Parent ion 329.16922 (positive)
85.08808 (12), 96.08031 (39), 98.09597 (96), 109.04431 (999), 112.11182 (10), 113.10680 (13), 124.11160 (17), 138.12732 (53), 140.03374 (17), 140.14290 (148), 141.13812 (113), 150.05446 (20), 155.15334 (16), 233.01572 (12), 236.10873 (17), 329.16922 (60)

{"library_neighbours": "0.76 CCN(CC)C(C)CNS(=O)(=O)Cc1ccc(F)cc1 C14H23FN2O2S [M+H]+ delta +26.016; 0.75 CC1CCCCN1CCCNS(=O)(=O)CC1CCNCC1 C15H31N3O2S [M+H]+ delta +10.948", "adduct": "[M+H]+", "formula": "C16H25FN2O2S", "smiles": "CC(C)N1CCC(CNS(=O)(=O)Cc2ccc(F)cc2)CC1", "instrument": "Orbitrap ID-X", "collision_energy": "45% (normalized)"}
